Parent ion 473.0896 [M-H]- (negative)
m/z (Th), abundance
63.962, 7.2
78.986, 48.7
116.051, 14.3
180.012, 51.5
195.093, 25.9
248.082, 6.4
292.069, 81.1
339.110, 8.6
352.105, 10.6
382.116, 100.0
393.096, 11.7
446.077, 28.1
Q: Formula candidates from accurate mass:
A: C18H21F6N2O2PS (+0.7 ppm), C22H17F3N4O3S (-1.0 ppm), C15H21Cl2N10O2P (+1.1 ppm); 229 CHNOPSFCl formulas within 5 ppm
Q: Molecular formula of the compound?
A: C22H17F3N4O3S
Q: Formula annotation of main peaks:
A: 446.077 C21H15F3N3O3S-; 393.096 C21H12F3N4O-; 352.105 C20H13F3N3-; 180.012 C8H6NO2S-; 116.051 C8H6N-; 78.986 CH3O2S-; 63.962 O2S-
Q: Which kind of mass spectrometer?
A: Orbitrap ID-X
Q: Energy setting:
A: NCE 20%
